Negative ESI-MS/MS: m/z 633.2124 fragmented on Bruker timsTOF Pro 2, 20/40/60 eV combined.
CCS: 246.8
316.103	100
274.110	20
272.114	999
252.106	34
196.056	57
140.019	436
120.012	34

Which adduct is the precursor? [2M-H]-
What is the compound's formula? C14H20FNO4S
Which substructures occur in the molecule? carboxylic acid; sulfonamide; benzene ring
Structural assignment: c1(C)c(CC(=O)O)c(C)cc(C)c1S(=O)(=O)N(C)CCF
Known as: 2-{3-[(2-fluoroethyl)(methyl)sulfamoyl]-2,4,6-trimethylphenyl}acetic acid
